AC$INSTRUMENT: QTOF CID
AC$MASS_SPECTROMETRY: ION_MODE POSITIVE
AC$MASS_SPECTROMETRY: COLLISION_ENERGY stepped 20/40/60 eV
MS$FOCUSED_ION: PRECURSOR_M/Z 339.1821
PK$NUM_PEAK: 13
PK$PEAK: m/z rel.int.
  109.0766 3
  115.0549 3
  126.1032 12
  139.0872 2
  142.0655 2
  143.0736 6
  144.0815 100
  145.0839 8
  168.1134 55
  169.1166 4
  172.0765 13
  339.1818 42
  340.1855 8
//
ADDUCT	[M+H]+
CANDIDATE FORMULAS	C19H22N4O2 (+1.6 ppm), C15H27FO7 (+2.2 ppm), C9H20F2N10O2 (+2.8 ppm), C9H23FN10OS (-3.8 ppm); 38 CHNOPSFCl formulas within 10 ppm
FORMULA	C19H22N4O2
GROUPS	amide; benzene ring; indole; piperidine
SMILES	Cc1nc(C2CCCN(C(=O)Cc3c[nH]c4cccc(C)c34)C2)no1
